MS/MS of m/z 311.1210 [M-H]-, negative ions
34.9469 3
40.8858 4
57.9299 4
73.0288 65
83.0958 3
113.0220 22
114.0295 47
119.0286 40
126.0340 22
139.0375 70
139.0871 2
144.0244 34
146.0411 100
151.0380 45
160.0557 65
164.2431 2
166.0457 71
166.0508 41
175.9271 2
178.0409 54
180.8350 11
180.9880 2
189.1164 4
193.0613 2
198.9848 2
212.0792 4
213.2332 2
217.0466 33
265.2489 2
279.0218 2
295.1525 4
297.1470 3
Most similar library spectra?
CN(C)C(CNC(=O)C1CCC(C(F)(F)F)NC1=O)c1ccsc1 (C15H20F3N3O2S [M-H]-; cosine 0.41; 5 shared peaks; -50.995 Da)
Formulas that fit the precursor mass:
C15H18F2N2O3 (-0.9 ppm), C8H18F2N8OS (-3.1 ppm), C10H16N8O4 (-3.8 ppm), C13H15F3N6 (-8.8 ppm); 40 CHNOPSFCl formulas within 10 ppm
Formula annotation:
C15H18F2N2O3
Major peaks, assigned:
166.0457 C9H6F2N-; 146.0411 C9H5FN-; 139.0375 C8H5F2-
Can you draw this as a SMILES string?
CC(CNC(=O)N1CCc2c(F)cc(F)cc2C1C)C(=O)O
MS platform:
Bruker timsTOF Pro 2
Which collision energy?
60 eV
CCS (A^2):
174.8
